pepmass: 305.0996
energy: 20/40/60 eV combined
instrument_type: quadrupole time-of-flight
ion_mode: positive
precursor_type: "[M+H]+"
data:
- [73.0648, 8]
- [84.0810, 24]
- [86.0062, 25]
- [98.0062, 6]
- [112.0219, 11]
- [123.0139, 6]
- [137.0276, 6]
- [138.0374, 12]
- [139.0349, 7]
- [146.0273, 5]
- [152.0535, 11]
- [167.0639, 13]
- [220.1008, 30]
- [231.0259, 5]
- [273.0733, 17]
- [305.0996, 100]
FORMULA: C12H20N2O3S2
NAME: 1-(2-methoxypropanesulfonyl)-2-(1,3-thiazol-2-yl)piperidine
SMILES: COC(C)CS(=O)(=O)N1CCCCC1c1nccs1
